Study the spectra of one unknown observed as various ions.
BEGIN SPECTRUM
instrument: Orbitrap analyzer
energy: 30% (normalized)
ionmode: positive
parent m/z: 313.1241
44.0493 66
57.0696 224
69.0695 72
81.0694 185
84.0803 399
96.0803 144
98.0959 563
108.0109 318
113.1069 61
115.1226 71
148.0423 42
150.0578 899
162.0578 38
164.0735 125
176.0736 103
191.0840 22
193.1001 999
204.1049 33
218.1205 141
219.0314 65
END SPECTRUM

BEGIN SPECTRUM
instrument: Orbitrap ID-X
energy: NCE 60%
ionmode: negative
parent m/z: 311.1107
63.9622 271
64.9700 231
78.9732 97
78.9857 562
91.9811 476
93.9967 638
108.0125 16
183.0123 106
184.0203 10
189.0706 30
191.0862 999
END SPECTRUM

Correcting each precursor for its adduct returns 312.1168 from 313.1241 as [M+H]+; 312.1180 from 311.1107 as [M-H]-.
- Neutral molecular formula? C11H24N2O4S2
- Which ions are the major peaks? from the [M-H]- precursor, 191.0862 C7H15N2O2S-, 93.9967 CH4NO2S-, 91.9811 CH2NO2S-, 78.9857 CH3O2S-, 63.9622 O2S-
- Please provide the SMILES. C1CCCC(CNS(C)(=O)=O)N1S(=O)(=O)CCCC
